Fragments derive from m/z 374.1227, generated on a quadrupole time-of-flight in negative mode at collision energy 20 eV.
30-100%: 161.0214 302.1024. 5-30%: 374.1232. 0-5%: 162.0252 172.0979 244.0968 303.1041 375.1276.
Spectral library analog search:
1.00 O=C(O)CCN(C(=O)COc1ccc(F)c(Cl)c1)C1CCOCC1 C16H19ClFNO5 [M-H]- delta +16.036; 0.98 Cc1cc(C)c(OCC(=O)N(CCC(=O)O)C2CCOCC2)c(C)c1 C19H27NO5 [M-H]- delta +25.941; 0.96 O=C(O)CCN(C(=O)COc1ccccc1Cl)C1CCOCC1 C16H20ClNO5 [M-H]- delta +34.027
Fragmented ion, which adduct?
[M-H]-
Candidate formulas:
C17H20F3NO5 (+1.7 ppm), C18H16F3N5O (-1.9 ppm), C13H22F4N3O3P (-9.4 ppm); 96 CHNOPSFCl formulas within 10 ppm
Based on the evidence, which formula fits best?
C17H20F3NO5
Assigned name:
3-[N-(oxan-4-yl)-2-[3-(trifluoromethyl)phenoxy]acetamido]propanoic acid
Give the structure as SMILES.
O=C(O)CCN(C(=O)COc1cccc(C(F)(F)F)c1)C1CCOCC1
